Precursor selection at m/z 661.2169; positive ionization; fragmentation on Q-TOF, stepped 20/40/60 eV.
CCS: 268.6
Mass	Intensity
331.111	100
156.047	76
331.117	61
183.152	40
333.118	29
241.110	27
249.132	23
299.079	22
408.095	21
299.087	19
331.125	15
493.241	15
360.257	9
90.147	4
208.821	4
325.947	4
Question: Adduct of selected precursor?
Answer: [2M+H]+
Question: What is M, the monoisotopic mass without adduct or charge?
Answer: 330.1038
Question: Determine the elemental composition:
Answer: C17H18N2O3S
Question: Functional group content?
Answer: methoxy, benzene ring, pyridine, thiazole
Question: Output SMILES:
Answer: COc1ccc2c(OCc3csc(C(C)OC)n3)ccnc2c1
